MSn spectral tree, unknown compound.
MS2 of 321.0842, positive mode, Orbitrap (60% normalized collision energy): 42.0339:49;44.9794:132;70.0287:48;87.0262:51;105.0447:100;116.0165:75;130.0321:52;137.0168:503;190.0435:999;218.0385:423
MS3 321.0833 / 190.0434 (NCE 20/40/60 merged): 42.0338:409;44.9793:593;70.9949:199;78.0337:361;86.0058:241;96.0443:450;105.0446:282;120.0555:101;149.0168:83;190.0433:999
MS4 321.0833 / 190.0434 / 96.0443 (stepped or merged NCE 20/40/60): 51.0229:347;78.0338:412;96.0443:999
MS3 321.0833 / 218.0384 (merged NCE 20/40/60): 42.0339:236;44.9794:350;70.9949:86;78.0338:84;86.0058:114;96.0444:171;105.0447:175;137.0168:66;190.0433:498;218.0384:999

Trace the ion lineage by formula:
C14H17N4OS2+, minus C5H9NOS gives C9H8N3S+
C14H17N4OS2+, minus C4H9NS gives C10H8N3OS+
How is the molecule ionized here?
[M+H]+
Which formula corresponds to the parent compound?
C14H16N4OS2
Inferred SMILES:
C1CN(C(=O)c2sc(Nc3ccccn3)nc2C)CCS1
What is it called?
N-[4-METHYL-5-(THIOMORPHOLINE-4-CARBONYL)-1,3-THIAZOL-2-YL]PYRIDIN-2-AMINE
